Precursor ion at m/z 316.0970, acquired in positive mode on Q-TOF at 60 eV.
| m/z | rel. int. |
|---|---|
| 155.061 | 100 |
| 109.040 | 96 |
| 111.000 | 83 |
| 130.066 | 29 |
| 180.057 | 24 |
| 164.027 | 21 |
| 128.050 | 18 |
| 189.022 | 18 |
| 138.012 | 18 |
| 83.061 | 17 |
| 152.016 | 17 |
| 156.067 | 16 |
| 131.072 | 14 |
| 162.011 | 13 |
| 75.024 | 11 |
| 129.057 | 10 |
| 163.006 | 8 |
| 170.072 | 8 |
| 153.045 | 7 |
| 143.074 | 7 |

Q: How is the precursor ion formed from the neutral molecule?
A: [M+H]+
Q: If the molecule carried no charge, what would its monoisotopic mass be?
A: 315.0887
Q: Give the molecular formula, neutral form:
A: C15H14ClN5O
Q: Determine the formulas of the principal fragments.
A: 189.022 C10H6ClN2+, 170.072 C10H8N3+, 162.011 C9H5ClN+, 155.061 C10H7N2+, 111.000 C6H4Cl+, 109.040 C5H5N2O+, 83.061 C4H7N2+, 75.024 C6H3+
Q: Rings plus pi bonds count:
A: 11
Q: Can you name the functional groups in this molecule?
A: amide; benzene ring; pyrazole; aryl chloride
Q: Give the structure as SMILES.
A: Clc1ccc(-n2cc(C)c(NC(=O)c3ccnn3C)n2)cc1
Q: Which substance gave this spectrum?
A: N-[1-(4-chlorophenyl)-4-methyl-1H-pyrazol-3-yl]-1-methyl-1H-pyrazole-5-carboxamide
